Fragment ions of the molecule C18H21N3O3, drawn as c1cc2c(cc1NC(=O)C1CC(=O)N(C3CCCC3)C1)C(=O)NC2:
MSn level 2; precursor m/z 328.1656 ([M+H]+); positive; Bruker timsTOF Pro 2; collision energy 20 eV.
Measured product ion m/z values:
strong (>30%): 328.1662 260.1035 149.0714 98.0967
medium (5-30%): 231.0770
weak (<5%): 235.1447 180.1030 152.1077
CCS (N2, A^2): 179.3
